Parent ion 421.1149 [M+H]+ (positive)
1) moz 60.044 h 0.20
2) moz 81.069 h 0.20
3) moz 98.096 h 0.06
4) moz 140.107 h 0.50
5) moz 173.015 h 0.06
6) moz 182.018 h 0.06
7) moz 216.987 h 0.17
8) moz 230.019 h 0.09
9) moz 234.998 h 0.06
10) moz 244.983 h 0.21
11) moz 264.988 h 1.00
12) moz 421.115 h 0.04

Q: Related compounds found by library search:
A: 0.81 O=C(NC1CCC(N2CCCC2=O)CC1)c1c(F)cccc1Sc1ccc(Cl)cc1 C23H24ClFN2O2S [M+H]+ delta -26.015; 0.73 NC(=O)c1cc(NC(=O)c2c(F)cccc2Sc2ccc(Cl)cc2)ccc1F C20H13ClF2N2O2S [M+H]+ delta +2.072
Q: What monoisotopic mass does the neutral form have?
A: 420.1075
Q: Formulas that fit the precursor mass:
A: C15H21ClF4N2O5 (+0.3 ppm), C21H22ClFN2O2S (+0.4 ppm), C12H18FN8O6P (+1.3 ppm), C15H23F3O8S (+2.5 ppm), C11H23ClF2N8OS2 (-4.0 ppm); 123 CHNOPSFCl formulas within 5 ppm
Q: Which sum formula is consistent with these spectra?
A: C21H22ClFN2O2S
Q: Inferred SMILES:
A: C1(NC(C)=O)CCC(NC(=O)c2c(F)cccc2Sc2ccc(Cl)cc2)CC1
Q: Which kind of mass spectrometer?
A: Orbitrap ID-X
Q: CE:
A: NCE 20/30/60 merged
